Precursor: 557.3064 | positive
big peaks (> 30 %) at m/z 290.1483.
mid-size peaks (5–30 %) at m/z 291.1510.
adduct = [2M+Na]+
formula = C13H21N3O3
instrument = Bruker timsTOF Pro 2
collision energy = 20 eV
ccs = 229.1
